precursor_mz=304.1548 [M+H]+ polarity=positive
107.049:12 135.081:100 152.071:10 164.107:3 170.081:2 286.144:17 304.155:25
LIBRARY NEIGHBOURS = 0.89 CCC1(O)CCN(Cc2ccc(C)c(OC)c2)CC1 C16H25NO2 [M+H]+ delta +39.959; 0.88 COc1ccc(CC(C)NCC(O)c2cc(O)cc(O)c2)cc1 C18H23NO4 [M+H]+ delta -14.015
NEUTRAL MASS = 303.1471
FORMULA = C17H21NO4
DIAGNOSTIC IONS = 107.049 = hydroxybenzyl
RDBE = 8
GROUPS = phenol, alcohol, secondary amine, benzene ring
SMILES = CC(Cc1ccc(O)cc1)NCC(O)c1cc(O)cc(O)c1
NAME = fenoterol
INSTRUMENT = Orbitrap ID-X
COLLISION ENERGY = 20% (normalized)
